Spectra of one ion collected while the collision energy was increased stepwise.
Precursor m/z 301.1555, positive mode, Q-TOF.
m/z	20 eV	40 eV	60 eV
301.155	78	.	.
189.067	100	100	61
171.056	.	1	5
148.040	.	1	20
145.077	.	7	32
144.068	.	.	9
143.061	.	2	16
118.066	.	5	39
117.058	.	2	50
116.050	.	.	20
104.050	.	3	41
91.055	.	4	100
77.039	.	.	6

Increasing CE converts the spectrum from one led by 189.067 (C10H9N2O2+) to one led by 91.055 (C7H7+).
{"adduct": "[M+H]+", "fragments": "189.067 C10H9N2O2+, 145.077 C9H9N2+, 143.061 C9H7N2+, 91.055 C7H7+", "formula": "C17H20N2O3", "smiles": "COC1CCC(OC(=O)c2ccc(-n3ccnc3)cc2)CC1"}
